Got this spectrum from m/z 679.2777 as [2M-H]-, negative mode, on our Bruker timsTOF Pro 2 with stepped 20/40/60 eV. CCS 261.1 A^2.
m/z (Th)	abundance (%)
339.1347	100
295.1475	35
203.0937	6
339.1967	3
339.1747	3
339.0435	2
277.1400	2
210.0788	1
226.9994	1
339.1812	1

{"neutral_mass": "340.1423", "precursor_ion": "C38H39N4O8-", "fragments": "339.1347 C19H19N2O4-", "formula": "C19H20N2O4", "rdbe": "11", "groups": "carboxylic acid; amide; benzene ring; pyridine", "smiles": "O=C(O)c1ccc(C(=O)N(Cc2ccncc2)CC2CCCO2)cc1"}
